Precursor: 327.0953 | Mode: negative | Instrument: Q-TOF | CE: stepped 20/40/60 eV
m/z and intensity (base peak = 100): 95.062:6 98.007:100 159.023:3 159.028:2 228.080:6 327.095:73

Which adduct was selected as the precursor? [M-H]-. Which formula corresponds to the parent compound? C13H20N4O2S2. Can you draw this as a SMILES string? CCn1cc(S(=O)(=O)NC(C)(CC)c2nc(C)cs2)cn1.
